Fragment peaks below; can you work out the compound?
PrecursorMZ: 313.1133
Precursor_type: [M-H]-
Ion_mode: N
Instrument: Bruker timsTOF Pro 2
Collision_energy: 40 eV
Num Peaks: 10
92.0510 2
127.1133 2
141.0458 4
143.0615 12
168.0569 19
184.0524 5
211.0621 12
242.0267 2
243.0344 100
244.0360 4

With [M-H]- as the ion type, we get M = 313.1133 + 1.0073 = 314.1206.
Of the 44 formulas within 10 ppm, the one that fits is C16H18N4OS (+1.4 ppm, RDBE 10).
Product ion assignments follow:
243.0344 C11H7N4OS-, loss of C5H10
211.0621 C11H7N4O-, loss of C5H10S
Fragment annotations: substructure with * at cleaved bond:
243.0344 *Sc1nc2c(cnn2-c2ccccc2)c(=O)[nH]1
211.0621 *c1nc2c(cnn2-c2ccccc2)c(=O)[nH]1
Structure: CC(C)C(C)Sc1nc2c(cnn2-c2ccccc2)c(=O)[nH]1 (C16H18N4OS).
